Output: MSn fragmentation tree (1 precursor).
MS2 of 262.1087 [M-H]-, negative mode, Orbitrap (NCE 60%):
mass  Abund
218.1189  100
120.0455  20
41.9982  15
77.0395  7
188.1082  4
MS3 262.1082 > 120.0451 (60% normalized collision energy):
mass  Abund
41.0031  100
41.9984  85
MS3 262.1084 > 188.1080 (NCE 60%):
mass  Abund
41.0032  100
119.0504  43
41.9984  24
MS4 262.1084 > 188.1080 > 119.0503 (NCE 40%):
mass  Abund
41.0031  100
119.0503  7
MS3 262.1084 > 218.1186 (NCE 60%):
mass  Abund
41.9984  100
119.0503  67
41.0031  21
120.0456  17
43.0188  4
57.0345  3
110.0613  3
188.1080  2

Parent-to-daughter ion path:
C14H16NO4- -(C7H10O3)-> C7H6NO-
C14H16NO4- -(C2H2O3)-> C12H14NO-
C14H16NO4- -(CO2)-> C13H16NO2-
Candidate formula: C14H17NO4. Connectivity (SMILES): CC1(C)OCCC1NC(=O)c1ccc(C(=O)O)cc1.
